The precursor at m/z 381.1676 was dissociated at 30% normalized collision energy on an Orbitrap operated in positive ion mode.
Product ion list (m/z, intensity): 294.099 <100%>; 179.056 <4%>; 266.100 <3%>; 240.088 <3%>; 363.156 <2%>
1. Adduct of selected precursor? [M+H]+
2. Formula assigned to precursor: C19H21N6O3+
3. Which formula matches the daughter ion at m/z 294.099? C15H12N5O2+
4. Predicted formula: C19H20N6O3
5. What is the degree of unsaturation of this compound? 13
6. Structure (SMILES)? Cc1ccc(NC(=O)c2ccnc3c2nnn3C)cc1C(=O)N1CCOCC1
